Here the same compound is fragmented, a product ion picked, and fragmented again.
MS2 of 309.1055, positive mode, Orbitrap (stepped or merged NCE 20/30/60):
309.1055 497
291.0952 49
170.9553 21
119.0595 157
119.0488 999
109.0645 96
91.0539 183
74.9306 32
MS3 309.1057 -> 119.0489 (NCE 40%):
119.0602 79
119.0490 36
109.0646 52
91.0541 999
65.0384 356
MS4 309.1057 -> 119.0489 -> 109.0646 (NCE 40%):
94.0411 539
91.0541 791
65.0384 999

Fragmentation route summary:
C18H17N2OS+ -(C10H10N2S)-> C8H7O+
1. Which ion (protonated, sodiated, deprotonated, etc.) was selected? [M+H]+
2. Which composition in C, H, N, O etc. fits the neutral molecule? C18H16N2OS
3. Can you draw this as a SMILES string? Cc1ccc(C(=O)Nc2ncc(Cc3ccccc3)s2)cc1
